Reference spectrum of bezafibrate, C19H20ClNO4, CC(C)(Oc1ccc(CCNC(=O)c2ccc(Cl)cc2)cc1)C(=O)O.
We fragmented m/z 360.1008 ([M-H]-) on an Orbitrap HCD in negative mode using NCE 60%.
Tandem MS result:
over 30%	154.0064 [C7H5ClNO-] 41.9981 [CNO-]
5 to 30%	85.0292 [C4H5O2-]
up to 5%	274.0641 [C15H13ClNO2-] 119.0500 [C8H7O-] 111.0005 [C6H4Cl-]
